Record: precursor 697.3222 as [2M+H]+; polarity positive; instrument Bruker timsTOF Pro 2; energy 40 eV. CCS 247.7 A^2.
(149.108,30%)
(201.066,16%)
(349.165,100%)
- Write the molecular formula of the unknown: C20H20N4O2
- Identify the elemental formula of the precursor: C40H41N8O4+
- Assign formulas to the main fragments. 349.165 C20H21N4O2+, 201.066 C11H9N2O2+, 149.108 C9H13N2+
- Any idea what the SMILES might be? O=C(CCc1nc2ccccc2c(=O)[nH]1)N1CCCC1c1ccncc1
